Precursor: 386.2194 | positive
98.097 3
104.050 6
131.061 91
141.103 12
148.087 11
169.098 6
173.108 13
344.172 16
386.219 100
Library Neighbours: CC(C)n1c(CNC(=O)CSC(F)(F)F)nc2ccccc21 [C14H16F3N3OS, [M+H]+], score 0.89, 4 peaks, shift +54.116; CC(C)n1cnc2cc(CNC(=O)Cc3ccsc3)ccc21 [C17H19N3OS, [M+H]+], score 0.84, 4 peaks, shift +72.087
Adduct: [M+H]+
Formula: C20H27N5O3
Fragments: 344.172 C17H22N5O3+, 173.108 C11H13N2+, 148.087 C8H10N3+, 141.103 C7H13N2O+, 131.061 C8H7N2+
Rdbe: 10
Groups: amide, imide, urea, benzene ring, imidazole
Smiles: C(C)C1(CC)NC(=O)N(CC(=O)NCc2nc3ccccc3n2C(C)C)C1=O
Name: 2-(4,4-diethyl-2,5-dioxoimidazolidin-1-yl)-N-{[1-(propan-2-yl)-1H-1,3-benzodiazol-2-yl]methyl}acetamide
Instrument: Bruker timsTOF Pro 2
Collision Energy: stepped 20/40/60 eV
Ccs: 194.0
